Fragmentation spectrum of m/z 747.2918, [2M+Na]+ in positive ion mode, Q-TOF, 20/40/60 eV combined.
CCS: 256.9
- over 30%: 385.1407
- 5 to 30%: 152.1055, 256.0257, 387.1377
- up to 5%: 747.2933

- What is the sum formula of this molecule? C18H23ClN4O2
- Fragmentation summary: 152.1055 C7H15NNaO+
- Structure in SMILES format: Cc1cn(-c2ccccc2Cl)nc1NC(=O)N(CC(C)(C)O)C1CC1
